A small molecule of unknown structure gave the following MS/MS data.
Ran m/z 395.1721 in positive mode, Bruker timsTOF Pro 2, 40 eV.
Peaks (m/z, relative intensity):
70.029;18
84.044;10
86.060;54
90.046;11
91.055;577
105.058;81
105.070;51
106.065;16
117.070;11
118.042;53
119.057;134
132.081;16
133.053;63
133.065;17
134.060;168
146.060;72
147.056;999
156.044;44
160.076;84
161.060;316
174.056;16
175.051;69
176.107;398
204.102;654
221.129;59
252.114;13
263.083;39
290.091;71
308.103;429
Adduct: [M+H]+
Formula: C21H22N4O4
Smiles: C1CN(C(=O)c2ccc(CNC(=O)Cn3c(=O)[nH]c4ccccc43)cc2)CCO1
